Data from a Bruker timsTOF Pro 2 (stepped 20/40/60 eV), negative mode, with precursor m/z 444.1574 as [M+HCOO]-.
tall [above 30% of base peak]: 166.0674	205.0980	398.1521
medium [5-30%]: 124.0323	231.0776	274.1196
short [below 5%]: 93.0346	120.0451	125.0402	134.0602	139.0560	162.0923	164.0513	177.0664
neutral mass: 399.1594
precursor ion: C22H23FN3O6-
fragments: 398.1521 C21H21FN3O4-, 274.1196 C14H16N3O3-, 231.0776 C12H11N2O3-, 205.0980 C11H13N2O2-, 166.0674 C9H9FNO-
neutral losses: CH2O2 (formic acid from the adduct) to 398.1521
formula: C21H22FN3O4
rdbe: 12
groups: amide; urea; benzene ring; aryl fluoride
smiles: O=C(CNC(=O)N1CCOc2cc(F)ccc2C1)NC1CCOc2ccccc21
